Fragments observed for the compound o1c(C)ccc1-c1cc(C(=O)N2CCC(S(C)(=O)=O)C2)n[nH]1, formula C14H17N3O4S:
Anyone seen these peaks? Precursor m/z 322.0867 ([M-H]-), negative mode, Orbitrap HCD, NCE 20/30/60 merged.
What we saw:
30-100%:
78.986 63.962
5-30%:
322.086 242.093 190.062
0-5%:
41.998
